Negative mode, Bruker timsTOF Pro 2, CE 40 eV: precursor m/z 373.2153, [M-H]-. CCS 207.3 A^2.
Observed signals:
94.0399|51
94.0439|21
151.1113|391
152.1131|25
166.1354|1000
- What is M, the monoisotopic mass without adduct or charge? 374.2230
- Formulas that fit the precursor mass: C19H35FN2S2 (0.0 ppm), C19H27FN6O (-1.2 ppm), C21H30F4O (-1.9 ppm), C17H32FN4O2P (-5.7 ppm), C11H32Cl2N10 (+10.0 ppm); 42 CHNOPSFCl formulas within 10 ppm
- Formula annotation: C19H27FN6O
- Peak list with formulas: 166.1354 C9H16N3-, 94.0399 C4H4N3-
- Which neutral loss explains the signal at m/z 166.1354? C10H10FN3O
- What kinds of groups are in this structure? urea, pyridine, pyrrolidine, pyrazole, aryl fluoride
- Canonical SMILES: CC(C)CCc1cc(NC(=O)NC2CCN(c3ncccc3F)C2)n(C)n1
- Compound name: 1-[1-(3-fluoropyridin-2-yl)pyrrolidin-3-yl]-3-[1-methyl-3-(3-methylbutyl)-1H-pyrazol-5-yl]urea
